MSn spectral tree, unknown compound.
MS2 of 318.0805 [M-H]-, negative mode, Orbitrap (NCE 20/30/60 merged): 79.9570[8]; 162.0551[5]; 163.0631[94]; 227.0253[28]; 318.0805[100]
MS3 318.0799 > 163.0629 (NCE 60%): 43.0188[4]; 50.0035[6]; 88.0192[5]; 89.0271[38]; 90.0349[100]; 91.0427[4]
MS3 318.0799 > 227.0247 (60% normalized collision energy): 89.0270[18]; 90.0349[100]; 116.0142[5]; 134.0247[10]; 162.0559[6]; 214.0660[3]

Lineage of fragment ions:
C16H16NO4S- -(C7H7O2S)-> C9H9NO2-
C16H16NO4S- -(C7H7)-> C9H9NO4S-
FORMULA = C16H17NO4S
SMILES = CCOC(=O)c1cccc(NS(=O)(=O)Cc2ccccc2)c1
